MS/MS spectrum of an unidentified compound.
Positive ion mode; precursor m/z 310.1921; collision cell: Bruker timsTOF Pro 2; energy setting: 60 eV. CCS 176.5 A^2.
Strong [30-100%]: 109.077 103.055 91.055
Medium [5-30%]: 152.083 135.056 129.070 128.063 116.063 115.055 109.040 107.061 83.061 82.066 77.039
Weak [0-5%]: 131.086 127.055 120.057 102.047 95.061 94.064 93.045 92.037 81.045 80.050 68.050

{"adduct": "[M+H]+", "diagnostic_ions": "77.039 = phenyl", "formula": "C19H23N3O", "rdbe": "10", "smiles": "Cn1ncc(C2CCC2)c1C(=O)NCC1(c2ccccc2)CC1"}
